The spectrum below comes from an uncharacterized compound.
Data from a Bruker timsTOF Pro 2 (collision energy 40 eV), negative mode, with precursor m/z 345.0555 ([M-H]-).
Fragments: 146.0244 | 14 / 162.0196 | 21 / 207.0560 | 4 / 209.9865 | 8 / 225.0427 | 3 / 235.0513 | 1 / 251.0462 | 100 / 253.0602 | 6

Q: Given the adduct [M-H]-, what is the neutral mass? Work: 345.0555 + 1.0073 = 346.0628 Da.
Of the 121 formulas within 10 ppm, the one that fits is C16H14N2O5S (+1.3 ppm, RDBE 11).
How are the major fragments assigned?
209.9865 C8H4NO4S-, loss of C8H9NO
146.0244 C8H4NO2-, loss of C8H9NO3S
Solution: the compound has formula C16H14N2O5S and SMILES O(CC)c1ccccc1NS(=O)(=O)c1ccc2c(c1)C(=O)NC2=O.
